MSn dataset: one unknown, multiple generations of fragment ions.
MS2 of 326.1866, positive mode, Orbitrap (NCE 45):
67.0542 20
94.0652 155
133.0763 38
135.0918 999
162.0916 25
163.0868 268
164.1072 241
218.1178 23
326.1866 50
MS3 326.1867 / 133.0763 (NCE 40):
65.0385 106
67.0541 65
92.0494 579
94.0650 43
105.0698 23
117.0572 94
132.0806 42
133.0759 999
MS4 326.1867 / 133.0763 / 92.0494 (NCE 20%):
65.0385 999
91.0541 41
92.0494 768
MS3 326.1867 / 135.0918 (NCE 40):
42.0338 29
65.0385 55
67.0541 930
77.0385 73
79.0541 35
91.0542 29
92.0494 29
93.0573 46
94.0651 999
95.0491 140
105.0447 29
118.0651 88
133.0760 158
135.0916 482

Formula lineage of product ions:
C19H24N3O2+, minus C11H15NO2 gives C8H9N2+, minus C2H3N gives C6H6N+
C19H24N3O2+, minus C11H13NO2 gives C8H11N2+
ADDUCT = [M+H]+
FORMULA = C19H23N3O2
SMILES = COc1ccc2c(c1)CCN(C(=O)C1CCc3nc(C)[nH]c3C1)C2
